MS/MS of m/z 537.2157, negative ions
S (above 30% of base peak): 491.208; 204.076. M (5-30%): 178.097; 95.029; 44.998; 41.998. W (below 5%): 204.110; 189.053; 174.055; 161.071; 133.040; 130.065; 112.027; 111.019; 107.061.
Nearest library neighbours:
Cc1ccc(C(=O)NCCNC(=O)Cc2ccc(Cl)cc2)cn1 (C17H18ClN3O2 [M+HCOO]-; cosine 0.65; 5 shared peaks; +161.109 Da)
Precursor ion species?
[M+HCOO]-
Deduce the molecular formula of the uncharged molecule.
C27H29FN4O4
Assign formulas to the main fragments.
491.208 C27H28FN4O4-, 41.998 CNO-
Identify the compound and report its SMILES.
COc1cc2c(cc1OC)C(c1ccc(F)cc1)N(C(=O)NC(C)C(=O)NCc1ccccn1)CC2
MS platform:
Orbitrap ID-X
Which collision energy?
merged NCE 15/20/60
